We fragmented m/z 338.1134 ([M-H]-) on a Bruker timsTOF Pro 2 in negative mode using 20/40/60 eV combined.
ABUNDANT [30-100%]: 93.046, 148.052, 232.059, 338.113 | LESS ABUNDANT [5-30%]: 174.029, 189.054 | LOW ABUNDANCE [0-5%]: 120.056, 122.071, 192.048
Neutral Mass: 339.1195
Candidate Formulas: C9H16F3N9S (+1.6 ppm), C15H21ClF3NO2 (-1.8 ppm), C16H16F3N3O2 (+3.6 ppm), C14H24F2NO2PS (-7.9 ppm); 61 CHNOPSFCl formulas within 10 ppm
Formula: C16H16F3N3O2
Name: 1-{3H,4H,5H,6H,7H-imidazo[4,5-c]pyridin-5-yl}-2-methoxy-2-[2-(trifluoromethyl)phenyl]ethan-1-one
Smiles: COC(C(=O)N1CCc2nc[nH]c2C1)c1ccccc1C(F)(F)F
